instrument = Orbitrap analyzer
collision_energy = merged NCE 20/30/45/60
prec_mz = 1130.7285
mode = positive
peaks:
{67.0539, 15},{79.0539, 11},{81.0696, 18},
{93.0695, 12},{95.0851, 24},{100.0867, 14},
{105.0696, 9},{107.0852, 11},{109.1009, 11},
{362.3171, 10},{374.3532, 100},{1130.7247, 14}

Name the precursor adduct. [M+H]+. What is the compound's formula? C58H103N3O18. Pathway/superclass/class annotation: Polyketides; Macrolides. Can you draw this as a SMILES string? CN=C(N)NCCCCCC=C(C)CC(C)C1OC(=O)C(C)C(O)C=CC(C)C(O)CC(O)C(C)C(O)CCC(C)C(O)CC2(O)OC(CC(OC(=O)CC(=O)O)CC(O)CC(O)C(C)C(O)C(C)=CCCC1C)CC(O)C2O. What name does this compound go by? Guanidylfungin A. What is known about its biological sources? Streptomyces hygroscopicus.
